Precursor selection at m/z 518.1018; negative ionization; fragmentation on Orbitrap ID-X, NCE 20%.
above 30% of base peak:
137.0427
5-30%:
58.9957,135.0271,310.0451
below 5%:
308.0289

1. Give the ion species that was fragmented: [M-H]-
2. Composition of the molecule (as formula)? C29H26ClNO2S2
3. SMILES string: O=C(O)CCSC(SCCc1ccccc1)c1ccc(C=Cc2ccnc3cc(Cl)ccc23)cc1
